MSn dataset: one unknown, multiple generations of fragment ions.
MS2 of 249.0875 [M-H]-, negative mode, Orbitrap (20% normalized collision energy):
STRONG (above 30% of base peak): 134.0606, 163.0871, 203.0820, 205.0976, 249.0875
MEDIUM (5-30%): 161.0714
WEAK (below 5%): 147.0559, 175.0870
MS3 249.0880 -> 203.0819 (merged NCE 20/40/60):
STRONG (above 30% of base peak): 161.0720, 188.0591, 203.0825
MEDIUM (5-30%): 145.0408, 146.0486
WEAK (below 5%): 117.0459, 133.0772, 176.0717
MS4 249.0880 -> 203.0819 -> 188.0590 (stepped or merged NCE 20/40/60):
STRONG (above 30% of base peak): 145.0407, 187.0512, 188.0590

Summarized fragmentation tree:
C12H13N2O4- -(CH2O2)-> C11H11N2O2- -(CH3)-> C10H8N2O2-
Give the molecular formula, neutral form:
C12H14N2O4
Report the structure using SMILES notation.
OC(=O)CN(C)C(=O)c1ccc(NC(C)=O)cc1
